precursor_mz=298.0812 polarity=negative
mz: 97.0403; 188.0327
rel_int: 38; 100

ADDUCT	[M-H]-
NEUTRAL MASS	299.0882
FORMULA	C13H12F3N3O2
GROUPS	amide; benzene ring; aryl fluoride
NAME	4-(difluoromethyl)-3-fluoro-N-[2-(3-methyl-1,2,4-oxadiazol-5-yl)ethyl]benzamide
SMILES	Cc1noc(CCNC(=O)c2ccc(C(F)F)c(F)c2)n1
INSTRUMENT	Bruker timsTOF Pro 2
COLLISION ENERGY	stepped 20/40/60 eV
CCS	179.8
